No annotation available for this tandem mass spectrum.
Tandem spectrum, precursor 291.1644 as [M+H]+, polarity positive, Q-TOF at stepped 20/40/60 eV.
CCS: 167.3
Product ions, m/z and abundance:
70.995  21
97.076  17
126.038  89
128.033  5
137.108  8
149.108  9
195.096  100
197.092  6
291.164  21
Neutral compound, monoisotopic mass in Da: 290.1565
What's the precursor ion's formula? C15H23N4S+
Peak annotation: 195.096 C10H15N2S+, 149.108 C9H13N2+, 137.108 C8H13N2+, 126.038 C6H8NS+, 97.076 C5H9N2+
Deduce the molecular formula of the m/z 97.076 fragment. C5H9N2+
Mass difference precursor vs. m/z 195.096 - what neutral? C5H8N2
Top-ranked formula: C15H22N4S
What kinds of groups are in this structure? tertiary amine; pyrrolidine; imidazole; thiazole
SMILES: CCc1nc(CN2CCCC2c2nc(C)c(C)[nH]2)cs1
